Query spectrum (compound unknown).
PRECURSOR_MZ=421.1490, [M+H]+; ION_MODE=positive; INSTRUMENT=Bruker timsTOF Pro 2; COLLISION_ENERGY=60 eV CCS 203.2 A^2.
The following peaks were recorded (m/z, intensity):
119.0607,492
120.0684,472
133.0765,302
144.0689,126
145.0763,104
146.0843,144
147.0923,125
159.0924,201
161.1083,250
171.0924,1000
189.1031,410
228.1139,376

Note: [M+H]+ assumed; M = 421.1490 - 1.0073 = 420.1417 Da.
formula_candidates=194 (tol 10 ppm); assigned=C20H19F3N4O3; error=+1.9 ppm; rdbe=12
Interpreting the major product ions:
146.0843 C9H10N2+, loss of C11H10F3N2O3
145.0763 C9H9N2+, loss of C11H11F3N2O3
133.0765 C8H9N2+, loss of C12H11F3N2O3
120.0684 C7H8N2+, loss of C13H12F3N2O3
119.0607 C7H7N2+, loss of C13H13F3N2O3
Solution: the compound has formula C20H19F3N4O3 and SMILES N(CC(=O)Nc1ccc(F)c(F)c1F)C(=O)CNc1ccccc1N1CCCC1=O.
